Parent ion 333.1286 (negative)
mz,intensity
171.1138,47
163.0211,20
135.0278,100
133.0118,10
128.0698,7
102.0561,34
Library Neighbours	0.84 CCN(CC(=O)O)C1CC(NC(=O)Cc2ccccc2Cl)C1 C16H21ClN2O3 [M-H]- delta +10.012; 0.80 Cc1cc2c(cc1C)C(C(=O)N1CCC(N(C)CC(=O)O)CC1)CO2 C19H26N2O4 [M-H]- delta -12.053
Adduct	[M-H]-
Neutral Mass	334.1351
Candidate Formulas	C17H22N2O3S (+2.3 ppm), C13H22N2O8 (-5.2 ppm), C10H16F6N6 (+5.4 ppm), C22H22OS (-9.8 ppm); 64 CHNOPSFCl formulas within 10 ppm
Formula	C17H22N2O3S
Smiles	C(=O)(O)CN(CC)C1CC(NC(=O)C2CSc3ccccc32)C1
Instrument	Bruker timsTOF Pro 2
Collision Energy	40 eV
Ccs	181.1
